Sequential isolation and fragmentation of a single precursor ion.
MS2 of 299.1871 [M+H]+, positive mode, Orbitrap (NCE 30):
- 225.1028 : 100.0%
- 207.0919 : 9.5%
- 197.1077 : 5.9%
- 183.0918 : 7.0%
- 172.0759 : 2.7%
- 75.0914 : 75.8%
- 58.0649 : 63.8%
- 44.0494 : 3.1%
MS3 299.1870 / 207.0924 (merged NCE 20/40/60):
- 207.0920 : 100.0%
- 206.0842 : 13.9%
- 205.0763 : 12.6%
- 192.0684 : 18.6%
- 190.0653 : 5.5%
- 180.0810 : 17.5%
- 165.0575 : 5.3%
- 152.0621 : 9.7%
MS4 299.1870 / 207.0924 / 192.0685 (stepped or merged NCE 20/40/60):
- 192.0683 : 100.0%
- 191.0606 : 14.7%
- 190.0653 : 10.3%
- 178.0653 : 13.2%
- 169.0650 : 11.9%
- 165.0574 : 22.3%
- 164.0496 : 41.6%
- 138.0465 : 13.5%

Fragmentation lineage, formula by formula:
C17H23N4O+, minus C3H12N2O gives C14H11N2+, minus CH3 gives C13H8N2+
Elemental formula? C17H22N4O
What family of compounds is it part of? Substituted pyrroles
Structure, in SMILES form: C=CC(=O)Nc1cccc(-c2c[nH]cc2CN(C)CCN)c1
